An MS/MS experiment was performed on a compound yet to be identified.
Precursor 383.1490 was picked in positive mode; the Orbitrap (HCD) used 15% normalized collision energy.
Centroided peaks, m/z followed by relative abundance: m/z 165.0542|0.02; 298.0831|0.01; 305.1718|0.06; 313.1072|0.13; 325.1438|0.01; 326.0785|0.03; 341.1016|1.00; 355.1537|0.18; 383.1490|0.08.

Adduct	[M+H-H2O]+
Neutral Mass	400.1522
Precursor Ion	C22H23O6+
Fragments	355.1537 C21H23O5+, 341.1016 C19H17O6+, 313.1072 C18H17O5+
Formula	C22H24O7
Groups	ketone; alcohol; methoxy; benzene ring
Smiles	COC1=C(OC)C=C2CC(C)C3(C)C(O)c4cc5c(c(OC)c4C23C1=O)OCO5
Name	Heteroclitin G
Reported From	Kadsura heteroclita, Kadsura angustifolia, Kadsura philippinensis
